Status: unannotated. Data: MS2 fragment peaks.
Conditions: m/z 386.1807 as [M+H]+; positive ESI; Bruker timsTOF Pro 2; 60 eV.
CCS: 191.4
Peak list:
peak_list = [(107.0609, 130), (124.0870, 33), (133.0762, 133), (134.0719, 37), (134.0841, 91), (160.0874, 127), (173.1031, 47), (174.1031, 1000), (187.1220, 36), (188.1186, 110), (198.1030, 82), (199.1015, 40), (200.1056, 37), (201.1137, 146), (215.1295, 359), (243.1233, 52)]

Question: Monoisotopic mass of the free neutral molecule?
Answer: 385.1726
Question: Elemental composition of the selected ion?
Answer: C17H23F3N5O2+
Question: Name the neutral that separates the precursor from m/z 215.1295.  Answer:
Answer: C5H8F3NO2
Question: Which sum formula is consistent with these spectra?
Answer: C17H22F3N5O2
Question: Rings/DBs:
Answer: 8
Question: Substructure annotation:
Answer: amide; alcohol; pyrazole; pyrimidine; trifluoromethyl
Question: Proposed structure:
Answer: OCCN(CC(F)(F)F)C(=O)Cc1c(C)nn(-c2nc(C)cc(C)n2)c1C
